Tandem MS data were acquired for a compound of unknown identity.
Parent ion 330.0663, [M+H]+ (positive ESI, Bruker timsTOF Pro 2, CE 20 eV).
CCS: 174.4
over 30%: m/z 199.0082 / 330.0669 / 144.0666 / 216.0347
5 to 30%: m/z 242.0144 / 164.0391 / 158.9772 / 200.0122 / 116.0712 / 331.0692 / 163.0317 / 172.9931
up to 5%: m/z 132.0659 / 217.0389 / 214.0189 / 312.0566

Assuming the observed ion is [M+H]+, M is 330.0663 - 1.0073 = 329.0590 Da.
Accurate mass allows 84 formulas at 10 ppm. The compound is C15H17Cl2NO3 (+1.4 ppm, 7 rings plus double bonds).
Interpreting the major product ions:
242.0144 C11H10Cl2NO+, loss of C4H8O2
216.0347 C10H12Cl2N+, loss of C5H6O3
199.0082 C10H9Cl2+, loss of C5H9NO3
164.0391 C10H9Cl+, loss of C5H9ClNO3
158.9772 C7H5Cl2+, loss of C8H13NO3
144.0666 C6H10NO3+, loss of C9H8Cl2
116.0712 C5H10NO2+, loss of C10H8Cl2O
Likely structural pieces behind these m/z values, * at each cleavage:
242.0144 *C(=O)NCC1CC1c1ccc(Cl)cc1Cl
216.0347 *NCC1CC1c1ccc(Cl)cc1Cl
199.0082 *CC1CC1c1ccc(Cl)cc1Cl
158.9772 *C(*)c1ccc(Cl)cc1Cl
Match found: C15H17Cl2NO3 / O=C(NCC1CC1c1ccc(Cl)cc1Cl)C1(O)CCOC1
